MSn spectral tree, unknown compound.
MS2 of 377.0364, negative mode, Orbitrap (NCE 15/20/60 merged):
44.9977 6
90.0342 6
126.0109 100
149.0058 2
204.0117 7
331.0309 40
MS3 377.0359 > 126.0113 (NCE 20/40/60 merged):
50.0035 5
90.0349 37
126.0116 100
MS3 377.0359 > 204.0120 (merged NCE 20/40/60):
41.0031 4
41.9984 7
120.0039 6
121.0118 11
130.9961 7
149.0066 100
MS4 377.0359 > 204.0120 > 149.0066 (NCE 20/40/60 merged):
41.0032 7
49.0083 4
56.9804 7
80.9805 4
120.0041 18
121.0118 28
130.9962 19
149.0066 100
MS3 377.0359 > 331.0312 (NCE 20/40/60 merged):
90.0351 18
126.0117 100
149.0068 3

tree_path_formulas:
C17H14ClN2O4S- -(C11H9NO4S)-> C6H5ClN-
C17H14ClN2O4S- -(C7H8ClNO2)-> C10H6NO2S- -(C2HNO)-> C8H5OS-
C17H14ClN2O4S- -(CH2O2)-> C16H12ClN2O2S-
1. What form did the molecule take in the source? [M+HCOO]-
2. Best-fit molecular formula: C16H13ClN2O2S
3. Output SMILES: c1cccc(Cl)c1NC(=O)NCc1cc(-c2ccco2)cs1
